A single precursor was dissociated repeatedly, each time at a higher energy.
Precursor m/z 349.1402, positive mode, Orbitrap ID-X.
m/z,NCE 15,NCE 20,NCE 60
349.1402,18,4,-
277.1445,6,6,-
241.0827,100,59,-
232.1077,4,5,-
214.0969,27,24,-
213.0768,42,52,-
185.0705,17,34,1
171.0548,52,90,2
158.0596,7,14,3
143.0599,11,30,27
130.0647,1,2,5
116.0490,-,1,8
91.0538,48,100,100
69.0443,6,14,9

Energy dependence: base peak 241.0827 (C11H9N6O+) at low CE -> 91.0538 (C7H7+) at high CE.
adduct: [M+H]+
formula: C18H16N6O2
smiles: c1ccccc1COC(=O)C1=C(C)Nc2nnnn2C1c1ccccn1
